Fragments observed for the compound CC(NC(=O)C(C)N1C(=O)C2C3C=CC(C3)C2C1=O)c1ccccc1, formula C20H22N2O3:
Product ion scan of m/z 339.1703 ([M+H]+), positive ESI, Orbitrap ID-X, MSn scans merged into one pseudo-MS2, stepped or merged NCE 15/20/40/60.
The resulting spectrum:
339.170 | 16 C20H23N2O3+; 235.108 | 59 C12H15N2O3+; 218.081 | 50 C12H12NO3+; 190.086 | 65 C11H12NO2+; 169.061 | 9 C7H9N2O3+; 124.039 | 85 C6H6NO2+; 105.070 | 100 C8H9+; 96.044 | 13 C5H6NO+; 95.049 | 13 C6H7O+; 80.013 | 14 C4H2NO+; 79.054 | 9 C6H7+; 77.038 | 8 C6H5+; 69.033 | 11; 68.049 | 7 C4H6N+; 67.054 | 17 C5H7+; 51.023 | 13 C4H3+.
